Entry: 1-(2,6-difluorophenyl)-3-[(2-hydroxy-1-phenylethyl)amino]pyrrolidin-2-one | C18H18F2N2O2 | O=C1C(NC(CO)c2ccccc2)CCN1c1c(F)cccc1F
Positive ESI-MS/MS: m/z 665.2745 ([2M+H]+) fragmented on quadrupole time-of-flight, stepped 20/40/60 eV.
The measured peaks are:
213.084 (999), 142.047 (241), 121.066 (152), 185.087 (38), 103.055 (36), 77.038 (22)
Ion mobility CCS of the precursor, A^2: 244.8
